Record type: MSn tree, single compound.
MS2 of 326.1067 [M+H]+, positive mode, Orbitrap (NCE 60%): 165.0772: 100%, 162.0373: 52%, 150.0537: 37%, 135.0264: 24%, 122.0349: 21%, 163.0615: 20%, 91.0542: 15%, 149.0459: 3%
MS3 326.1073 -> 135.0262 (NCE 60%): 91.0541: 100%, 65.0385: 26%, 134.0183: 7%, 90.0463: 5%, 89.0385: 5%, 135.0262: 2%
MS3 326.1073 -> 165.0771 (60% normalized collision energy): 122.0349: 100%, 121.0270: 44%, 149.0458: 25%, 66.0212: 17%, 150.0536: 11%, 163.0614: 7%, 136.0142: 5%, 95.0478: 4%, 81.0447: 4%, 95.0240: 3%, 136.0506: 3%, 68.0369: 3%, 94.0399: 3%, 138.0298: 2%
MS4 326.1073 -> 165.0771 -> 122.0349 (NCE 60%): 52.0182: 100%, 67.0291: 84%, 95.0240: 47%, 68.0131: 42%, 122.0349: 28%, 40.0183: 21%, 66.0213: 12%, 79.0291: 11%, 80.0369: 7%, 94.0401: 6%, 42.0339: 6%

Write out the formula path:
C16H16N5OS+ -(C9H7NS)-> C7H9N4O+ -(C2H5N)-> C5H4N3O+
{"formula": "C16H15N5OS", "smiles": "CN(C)c1ncc(NC(=O)c2nc(-c3ccccc3)cs2)cn1"}
